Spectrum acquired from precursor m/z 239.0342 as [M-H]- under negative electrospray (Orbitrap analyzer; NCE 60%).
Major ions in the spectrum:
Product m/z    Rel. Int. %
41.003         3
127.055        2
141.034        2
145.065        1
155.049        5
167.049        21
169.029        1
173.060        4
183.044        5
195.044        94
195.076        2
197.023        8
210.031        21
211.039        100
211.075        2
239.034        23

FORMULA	C14H8O4
SMILES	O=C1c2ccccc2C(=O)c2c(O)cc(O)cc21
NAME	Xanthopurpurin
REPORTED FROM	Rubia tinctorum, Rubia yunnanensis, Rubia wallichiana, Rubia cordifolia, among others
